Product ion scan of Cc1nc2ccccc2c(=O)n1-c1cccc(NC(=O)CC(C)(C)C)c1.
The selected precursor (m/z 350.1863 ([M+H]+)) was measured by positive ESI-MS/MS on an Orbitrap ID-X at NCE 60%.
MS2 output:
57.0698 191 C4H9+
92.0493 101 C6H6N+
99.0804 144 C6H11O+
106.0651 106 C7H8N+
120.0444 164 C7H6NO+
134.0600 235 C8H8NO+
134.0714 178
144.0442 100 C9H6NO+
161.0710 95 C9H9N2O+
231.1494 999
235.0865 107 C15H11N2O+
251.1055 262
252.1132 477 C15H14N3O+
276.1134 113 C17H14N3O+
292.1084 219 C17H14N3O2+
350.1859 564 C21H24N3O2+
